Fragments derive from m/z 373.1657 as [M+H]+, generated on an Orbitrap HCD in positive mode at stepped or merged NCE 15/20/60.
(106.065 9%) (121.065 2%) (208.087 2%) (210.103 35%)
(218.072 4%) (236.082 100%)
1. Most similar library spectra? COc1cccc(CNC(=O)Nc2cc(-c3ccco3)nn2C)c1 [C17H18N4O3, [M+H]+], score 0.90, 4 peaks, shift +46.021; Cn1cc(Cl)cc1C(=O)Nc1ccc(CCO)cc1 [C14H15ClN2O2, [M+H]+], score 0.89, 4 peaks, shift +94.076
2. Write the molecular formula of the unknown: C22H20N4O2
3. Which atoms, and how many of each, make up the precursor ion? C22H21N4O2+
4. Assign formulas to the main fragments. 236.082 C14H10N3O+, 210.103 C13H12N3+, 106.065 C7H8N+
5. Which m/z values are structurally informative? 121.065 = methoxybenzyl
6. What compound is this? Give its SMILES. COc1ccc(CNC(=O)Nc2ccccc2-c2cn3ccccc3n2)cc1
